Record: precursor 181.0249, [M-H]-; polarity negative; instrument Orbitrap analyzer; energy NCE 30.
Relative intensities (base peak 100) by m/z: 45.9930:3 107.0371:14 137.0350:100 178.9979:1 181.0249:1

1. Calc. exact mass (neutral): 182.0328
2. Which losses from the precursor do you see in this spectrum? CO2 (carbon dioxide) to 137.0350
3. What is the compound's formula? C7H6N2O4
4. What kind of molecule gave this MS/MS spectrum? Benzenoids > Benzene and substituted derivatives
5. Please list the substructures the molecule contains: carboxylic acid; aniline nitrogen; nitro; benzene ring
6. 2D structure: [N+](=O)([O-])c1ccc(N)c(C(=O)O)c1
7. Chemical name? 2-AMINO-5-NITROBENZOIC ACID
